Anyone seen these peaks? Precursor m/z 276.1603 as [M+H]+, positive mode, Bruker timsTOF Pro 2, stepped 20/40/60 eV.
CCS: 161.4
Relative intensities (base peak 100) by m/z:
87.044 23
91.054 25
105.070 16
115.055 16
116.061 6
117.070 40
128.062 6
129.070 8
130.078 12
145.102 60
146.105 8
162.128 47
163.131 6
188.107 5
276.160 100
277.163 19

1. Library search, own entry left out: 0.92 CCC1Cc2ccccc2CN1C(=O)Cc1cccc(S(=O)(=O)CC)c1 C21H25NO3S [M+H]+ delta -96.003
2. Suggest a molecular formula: C16H21NO3
3. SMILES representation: N1(C(=O)C2COCCO2)CCc2ccccc2C1CC
